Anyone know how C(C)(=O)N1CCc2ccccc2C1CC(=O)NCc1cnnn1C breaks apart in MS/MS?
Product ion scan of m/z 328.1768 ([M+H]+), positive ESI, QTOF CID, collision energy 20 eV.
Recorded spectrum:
132.081 29 C9H10N+
174.092 100 C11H12NO+
216.103 11 C13H14NO2+
328.177 8 C17H22N5O2+
